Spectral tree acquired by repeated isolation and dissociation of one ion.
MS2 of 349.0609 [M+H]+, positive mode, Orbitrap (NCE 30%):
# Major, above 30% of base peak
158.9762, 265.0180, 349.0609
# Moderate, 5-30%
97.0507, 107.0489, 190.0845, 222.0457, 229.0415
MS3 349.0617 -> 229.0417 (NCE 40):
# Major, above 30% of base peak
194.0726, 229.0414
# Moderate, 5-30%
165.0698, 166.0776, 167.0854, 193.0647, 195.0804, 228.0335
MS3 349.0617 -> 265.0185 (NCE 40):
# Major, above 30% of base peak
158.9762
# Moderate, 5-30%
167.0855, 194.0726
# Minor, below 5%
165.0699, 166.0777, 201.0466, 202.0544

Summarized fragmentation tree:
C16H15Cl2N4O+ -(C2H5ClN4)-> C14H10ClO+
C16H15Cl2N4O+ -(C2H4N4)-> C14H11Cl2O+
- What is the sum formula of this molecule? C16H14Cl2N4O
- Report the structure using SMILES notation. N(Cc1cccc(OCc2ccc(Cl)cc2Cl)c1)c1ncn[nH]1
- What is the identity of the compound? N-{3-[(2,4-dichlorobenzyl)oxy]benzyl}-1H-1,2,4-triazol-3-amine
